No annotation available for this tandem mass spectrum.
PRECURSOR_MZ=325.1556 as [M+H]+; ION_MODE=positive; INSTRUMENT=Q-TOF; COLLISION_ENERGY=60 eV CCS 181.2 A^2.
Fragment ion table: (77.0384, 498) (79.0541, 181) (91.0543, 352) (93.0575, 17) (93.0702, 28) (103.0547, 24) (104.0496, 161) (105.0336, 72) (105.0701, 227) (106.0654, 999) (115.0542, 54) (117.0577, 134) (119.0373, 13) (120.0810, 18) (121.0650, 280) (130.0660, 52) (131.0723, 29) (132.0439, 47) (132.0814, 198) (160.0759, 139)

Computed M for [M+H]+: 325.1556 - 1.0073 = 324.1483
Accurate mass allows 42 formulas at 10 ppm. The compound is C19H20N2O3 (+2.9 ppm, 11 rings plus double bonds).
Fragments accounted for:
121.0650 C8H9O+, loss of C11H12N2O2
106.0654 C7H8N+, loss of C12H13NO3
105.0701 C8H9+, loss of C11H12N2O3
91.0543 C7H7+, loss of C12H14N2O3; benzyl/tropylium
77.0384 C6H5+, loss of C13H16N2O3; phenyl
Bond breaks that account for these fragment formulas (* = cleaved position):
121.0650 *C(OC)c1ccccc1
106.0654 *CN(*)c1ccccc1
91.0543 *C(*)c1ccccc1
Taken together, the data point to 2-methoxy-N-(2-oxo-1-phenylpyrrolidin-3-yl)-2-phenylacetamide (C19H20N2O3; COC(C(=O)NC1CCN(c2ccccc2)C1=O)c1ccccc1).
